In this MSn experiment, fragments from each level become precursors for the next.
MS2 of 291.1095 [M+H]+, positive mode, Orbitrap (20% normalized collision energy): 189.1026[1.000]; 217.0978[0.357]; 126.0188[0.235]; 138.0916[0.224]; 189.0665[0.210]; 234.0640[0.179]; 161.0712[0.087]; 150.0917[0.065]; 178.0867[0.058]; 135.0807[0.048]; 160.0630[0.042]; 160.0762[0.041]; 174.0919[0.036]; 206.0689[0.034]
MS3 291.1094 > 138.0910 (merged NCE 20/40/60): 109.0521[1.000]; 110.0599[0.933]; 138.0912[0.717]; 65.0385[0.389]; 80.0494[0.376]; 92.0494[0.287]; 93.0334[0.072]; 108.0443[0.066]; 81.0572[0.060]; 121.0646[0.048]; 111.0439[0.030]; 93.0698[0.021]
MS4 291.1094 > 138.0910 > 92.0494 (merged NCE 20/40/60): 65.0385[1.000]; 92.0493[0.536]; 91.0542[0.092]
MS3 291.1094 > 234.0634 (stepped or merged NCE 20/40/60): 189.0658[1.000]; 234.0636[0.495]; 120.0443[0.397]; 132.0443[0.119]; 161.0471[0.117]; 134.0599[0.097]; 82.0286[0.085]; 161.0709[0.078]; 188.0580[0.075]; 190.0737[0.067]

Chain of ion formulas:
C13H15N4O4+ -(C5H3N3O3)-> C8H12NO+ -(C2H6O)-> C6H6N+
{"formula": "C13H14N4O4", "smiles": "CCOc1ccccc1NC(=O)c1cn(CC(=O)O)nn1"}
